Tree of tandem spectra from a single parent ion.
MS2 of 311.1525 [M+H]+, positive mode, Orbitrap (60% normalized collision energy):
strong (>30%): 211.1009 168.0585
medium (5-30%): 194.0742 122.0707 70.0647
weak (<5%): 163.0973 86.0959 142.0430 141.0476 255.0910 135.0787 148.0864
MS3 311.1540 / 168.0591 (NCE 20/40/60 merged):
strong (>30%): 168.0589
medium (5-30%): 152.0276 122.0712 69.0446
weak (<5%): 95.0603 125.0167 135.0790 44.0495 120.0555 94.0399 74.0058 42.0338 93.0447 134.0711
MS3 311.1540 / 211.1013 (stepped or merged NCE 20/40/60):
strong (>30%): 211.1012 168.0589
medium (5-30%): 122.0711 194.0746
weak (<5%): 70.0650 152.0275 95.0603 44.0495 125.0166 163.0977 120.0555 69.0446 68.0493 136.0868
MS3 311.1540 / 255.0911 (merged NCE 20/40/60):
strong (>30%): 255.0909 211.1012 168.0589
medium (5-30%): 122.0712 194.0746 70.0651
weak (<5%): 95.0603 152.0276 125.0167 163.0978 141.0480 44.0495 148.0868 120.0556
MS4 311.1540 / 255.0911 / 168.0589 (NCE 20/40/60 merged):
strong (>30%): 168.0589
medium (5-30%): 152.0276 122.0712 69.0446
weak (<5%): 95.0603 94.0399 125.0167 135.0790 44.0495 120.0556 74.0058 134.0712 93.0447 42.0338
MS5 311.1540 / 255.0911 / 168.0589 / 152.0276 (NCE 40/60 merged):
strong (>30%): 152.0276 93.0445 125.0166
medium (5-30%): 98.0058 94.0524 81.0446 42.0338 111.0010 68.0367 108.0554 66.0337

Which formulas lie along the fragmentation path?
C14H23N4O2S+, minus C7H13NO2 gives C7H10N3S+
C14H23N4O2S+, minus C5H8O2 gives C9H15N4S+
C14H23N4O2S+, minus C4H8 gives C10H15N4O2S+, minus C3H5NO2 gives C7H10N3S+, minus CH4 gives C6H6N3S+
Determine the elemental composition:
C14H22N4O2S
Translate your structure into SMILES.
CSc1nccc(N2CCN(C(=O)OC(C)(C)C)CC2)n1
